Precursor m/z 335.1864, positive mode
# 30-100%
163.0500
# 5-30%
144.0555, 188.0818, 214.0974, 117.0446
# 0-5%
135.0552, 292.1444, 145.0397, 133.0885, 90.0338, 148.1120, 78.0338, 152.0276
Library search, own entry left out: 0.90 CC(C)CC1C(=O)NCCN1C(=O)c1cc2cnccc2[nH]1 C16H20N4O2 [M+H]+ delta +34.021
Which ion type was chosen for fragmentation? [M+H]+
Neutral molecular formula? C20H22N4O
Top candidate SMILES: Cc1ccc(C)c(N2CCN(C(=O)c3cn4ccccc4n3)CC2)c1
Identify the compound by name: 1-(2,5-DIMETHYLPHENYL)-4-{IMIDAZO[1,2-A]PYRIDINE-2-CARBONYL}PIPERAZINE
Instrument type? Orbitrap ID-X
Energy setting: NCE 60%
